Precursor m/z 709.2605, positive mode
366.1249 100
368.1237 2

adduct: [2M+Na]+
formula: C18H21N3O2S
fragments: 366.1249 C18H21N3NaO2S+
instrument: Bruker timsTOF Pro 2
collision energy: 20 eV
ccs: 261.2
